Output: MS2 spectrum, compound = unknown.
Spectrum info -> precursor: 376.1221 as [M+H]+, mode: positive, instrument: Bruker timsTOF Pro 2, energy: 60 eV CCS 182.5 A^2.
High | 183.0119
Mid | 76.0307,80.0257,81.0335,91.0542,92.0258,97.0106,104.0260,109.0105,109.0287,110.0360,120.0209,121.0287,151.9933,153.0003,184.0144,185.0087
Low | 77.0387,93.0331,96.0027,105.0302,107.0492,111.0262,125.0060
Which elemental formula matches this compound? C19H21NO5S. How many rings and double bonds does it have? 10. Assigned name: 2-methanesulfonyl-N-{3-[(oxolan-2-yl)methoxy]phenyl}benzamide. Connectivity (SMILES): c1cccc(S(C)(=O)=O)c1C(=O)Nc1cccc(OCC2CCCO2)c1.
